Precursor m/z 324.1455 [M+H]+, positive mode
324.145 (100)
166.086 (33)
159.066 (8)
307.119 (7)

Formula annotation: C17H17N5O2. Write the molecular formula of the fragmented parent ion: C17H18N5O2+. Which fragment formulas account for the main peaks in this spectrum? 307.119 C17H15N4O2+; 159.066 C8H7N4+. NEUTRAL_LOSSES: H3N (ammonia) to 307.119. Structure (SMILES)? CCOc1cc(C2N=C(N)Nc3nc4ccccc4n32)ccc1O. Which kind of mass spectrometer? Orbitrap ID-X. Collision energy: NCE 20.
